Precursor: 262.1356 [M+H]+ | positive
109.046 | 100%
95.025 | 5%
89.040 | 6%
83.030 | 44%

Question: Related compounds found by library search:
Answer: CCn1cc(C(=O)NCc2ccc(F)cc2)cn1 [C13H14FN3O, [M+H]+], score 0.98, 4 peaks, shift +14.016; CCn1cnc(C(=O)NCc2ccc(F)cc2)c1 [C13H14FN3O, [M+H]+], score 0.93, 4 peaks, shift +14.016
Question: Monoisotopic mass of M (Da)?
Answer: 261.1277
Question: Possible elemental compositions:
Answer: C14H16FN3O (+2.2 ppm), C14H19N3S (-6.3 ppm), C17H15N3 (+6.6 ppm); 12 CHNOPSFCl formulas within 10 ppm
Question: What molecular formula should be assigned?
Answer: C14H16FN3O
Question: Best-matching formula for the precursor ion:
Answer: C14H17FN3O+
Question: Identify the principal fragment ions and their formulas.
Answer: 109.046 C7H6F+; 95.025 C4H3N2O+
Question: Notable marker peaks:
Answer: 109.046 = fluorobenzyl
Question: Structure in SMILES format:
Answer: CC(C)n1cc(C(=O)NCc2ccc(F)cc2)cn1
Question: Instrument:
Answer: Bruker timsTOF Pro 2
Question: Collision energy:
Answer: 60 eV
Question: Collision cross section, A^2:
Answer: 165.3
